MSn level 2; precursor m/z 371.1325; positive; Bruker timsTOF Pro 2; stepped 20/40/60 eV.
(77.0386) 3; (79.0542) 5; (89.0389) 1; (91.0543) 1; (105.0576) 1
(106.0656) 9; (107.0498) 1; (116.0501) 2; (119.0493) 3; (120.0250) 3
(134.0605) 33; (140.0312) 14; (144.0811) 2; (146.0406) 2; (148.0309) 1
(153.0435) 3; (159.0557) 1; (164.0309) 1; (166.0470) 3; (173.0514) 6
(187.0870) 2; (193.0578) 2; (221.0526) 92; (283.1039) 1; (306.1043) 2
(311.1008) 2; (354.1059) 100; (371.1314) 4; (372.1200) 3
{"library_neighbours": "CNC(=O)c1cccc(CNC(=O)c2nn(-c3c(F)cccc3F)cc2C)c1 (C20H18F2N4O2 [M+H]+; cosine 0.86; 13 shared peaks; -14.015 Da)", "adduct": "[M+H]+", "candidate_formulas": "C8H19ClF4N8O2 (-0.9 ppm), C19H16F2N4O2 (+2.9 ppm), C24H19ClN2 (+4.2 ppm), C16H29Cl2O3P (+5.6 ppm); 116 CHNOPSFCl formulas within 10 ppm", "formula": "C19H16F2N4O2", "smiles": "Cc1cn(-c2c(F)cccc2F)nc1C(=O)NCc1cccc(C(N)=O)c1"}
